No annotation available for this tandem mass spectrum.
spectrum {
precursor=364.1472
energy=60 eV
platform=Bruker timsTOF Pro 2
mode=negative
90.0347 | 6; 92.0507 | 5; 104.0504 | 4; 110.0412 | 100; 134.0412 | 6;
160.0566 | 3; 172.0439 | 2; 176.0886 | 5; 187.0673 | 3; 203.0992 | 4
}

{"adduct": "[M-H]-", "neutral_mass": "365.1540", "precursor_ion": "C21H19FN3O2-", "fragments": "104.0504 C7H6N-; 92.0507 C6H6N-; 90.0347 C6H4N-", "formula": "C21H20FN3O2", "rdbe": "13", "groups": "amide; benzene ring; pyrazole; aryl fluoride", "smiles": "CC(C)c1c(C(=O)Nc2ccc3c(c2)COC3)cnn1-c1ccc(F)cc1", "name": "N-(1,3-dihydro-2-benzofuran-5-yl)-1-(4-fluorophenyl)-5-(propan-2-yl)-1H-pyrazole-4-carboxamide"}
